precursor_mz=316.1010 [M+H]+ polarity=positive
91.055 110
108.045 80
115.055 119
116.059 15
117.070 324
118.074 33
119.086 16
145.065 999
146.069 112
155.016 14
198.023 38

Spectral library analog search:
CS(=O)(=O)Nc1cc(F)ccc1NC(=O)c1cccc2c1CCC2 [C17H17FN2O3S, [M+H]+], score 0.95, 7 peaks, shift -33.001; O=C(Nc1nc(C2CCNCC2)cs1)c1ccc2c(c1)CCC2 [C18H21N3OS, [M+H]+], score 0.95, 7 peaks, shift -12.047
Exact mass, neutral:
315.0929
What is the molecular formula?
C17H17NO3S
What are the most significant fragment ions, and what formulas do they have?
198.023 C8H8NO3S+, 145.065 C10H9O+, 117.070 C9H9+, 115.055 C9H7+, 91.055 C7H7+
Inferred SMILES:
CS(=O)(=O)c1ccc(NC(=O)c2ccc3c(c2)CCC3)cc1
Which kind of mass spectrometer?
Bruker timsTOF Pro 2
Which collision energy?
40 eV
Collision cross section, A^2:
183.4
